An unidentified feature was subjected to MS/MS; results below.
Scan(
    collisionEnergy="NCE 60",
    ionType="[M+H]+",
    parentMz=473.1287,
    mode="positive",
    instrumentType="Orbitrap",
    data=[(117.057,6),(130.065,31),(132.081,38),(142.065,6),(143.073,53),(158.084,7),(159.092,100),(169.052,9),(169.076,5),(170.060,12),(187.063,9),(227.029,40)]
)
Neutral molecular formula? C22H18F6N2O3
Give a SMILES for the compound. CC(=O)NC(Cc1c[nH]c2ccccc12)C(=O)OCc1cc(C(F)(F)F)cc(C(F)(F)F)c1
